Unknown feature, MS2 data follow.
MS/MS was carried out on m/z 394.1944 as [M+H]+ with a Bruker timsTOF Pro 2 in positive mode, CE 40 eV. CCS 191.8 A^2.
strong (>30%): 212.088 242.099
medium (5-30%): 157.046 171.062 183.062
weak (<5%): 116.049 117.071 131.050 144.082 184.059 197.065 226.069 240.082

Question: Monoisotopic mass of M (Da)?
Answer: 393.1864
Question: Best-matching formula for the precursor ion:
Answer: C20H26F2N3O3+
Question: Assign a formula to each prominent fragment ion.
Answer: 242.099 C12H14F2NO2+, 212.088 C11H12F2NO+, 183.062 C10H9F2O+, 171.062 C9H9F2O+, 157.046 C8H7F2O+
Question: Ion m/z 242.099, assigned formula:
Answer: C12H14F2NO2+
Question: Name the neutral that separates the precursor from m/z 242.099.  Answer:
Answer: C8H12N2O
Question: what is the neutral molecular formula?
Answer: C20H25F2N3O3
Question: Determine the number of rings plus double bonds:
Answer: 9
Question: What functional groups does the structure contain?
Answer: tertiary amine; benzene ring; morpholine
Question: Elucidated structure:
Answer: FC(F)Oc1cccc(C2CN(Cc3noc(C4CCCCC4)n3)CCO2)c1
